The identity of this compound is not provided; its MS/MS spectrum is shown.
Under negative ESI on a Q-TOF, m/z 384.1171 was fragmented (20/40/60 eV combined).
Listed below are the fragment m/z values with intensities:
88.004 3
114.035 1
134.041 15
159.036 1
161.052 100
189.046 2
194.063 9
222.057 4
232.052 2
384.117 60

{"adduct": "[M-H]-", "neutral_mass": "385.1238", "precursor_ion": "C20H16F2N3O3-", "fragments": "194.063 C10H9FNO2-, 161.052 C9H6FN2-, 134.041 C8H5FN-", "formula": "C20H17F2N3O3", "rdbe": "13", "groups": "amide; alcohol; benzene ring; pyridine; aryl fluoride", "smiles": "O=C(Nc1cnc2c(F)cccc2c1)C(=O)NC(CO)Cc1ccc(F)cc1"}
